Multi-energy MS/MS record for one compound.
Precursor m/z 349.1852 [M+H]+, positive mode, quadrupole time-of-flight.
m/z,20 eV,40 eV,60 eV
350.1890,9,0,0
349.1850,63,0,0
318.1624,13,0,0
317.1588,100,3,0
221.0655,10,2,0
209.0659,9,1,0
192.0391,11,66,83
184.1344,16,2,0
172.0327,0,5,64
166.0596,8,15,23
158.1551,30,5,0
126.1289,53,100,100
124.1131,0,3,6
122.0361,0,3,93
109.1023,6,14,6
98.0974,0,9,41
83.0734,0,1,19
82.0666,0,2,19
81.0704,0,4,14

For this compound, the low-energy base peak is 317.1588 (C14H20F3N4O+) and the high-energy base peak is 126.1289 (C8H16N+).
Question: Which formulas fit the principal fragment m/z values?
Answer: 317.1588 C14H20F3N4O+; 192.0391 C6H5F3N3O+; 184.1344 C10H18NO2+; 166.0596 C5H7F3N3+; 158.1551 C9H20NO+; 126.1289 C8H16N+; 109.1023 C8H13+; 98.0974 C6H12N+
Question: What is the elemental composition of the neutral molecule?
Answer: C15H23F3N4O2
Question: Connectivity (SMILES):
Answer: CCCC1(COC)CCCN1C(=O)Nc1ccn(CC(F)(F)F)n1
